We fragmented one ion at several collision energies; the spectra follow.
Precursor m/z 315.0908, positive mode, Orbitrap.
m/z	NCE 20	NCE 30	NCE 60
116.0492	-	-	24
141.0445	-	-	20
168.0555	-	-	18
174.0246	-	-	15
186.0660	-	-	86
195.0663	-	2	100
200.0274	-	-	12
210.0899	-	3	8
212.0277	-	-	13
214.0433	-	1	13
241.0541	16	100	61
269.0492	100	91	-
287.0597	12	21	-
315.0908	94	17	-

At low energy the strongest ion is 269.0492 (C13H9N4OS+), but at high energy 195.0663 (C11H7N4+) outgrows it.
Adduct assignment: [M+H]+
For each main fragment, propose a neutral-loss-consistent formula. 287.0597 C13H11N4O2S+, 269.0492 C13H9N4OS+, 241.0541 C12H9N4S+, 212.0277 C11H6N3S+, 195.0663 C11H7N4+
What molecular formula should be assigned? C15H14N4O2S
Which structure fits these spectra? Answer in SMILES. CCOC(=O)CSc1ncnc2c1cnn2-c1ccccc1
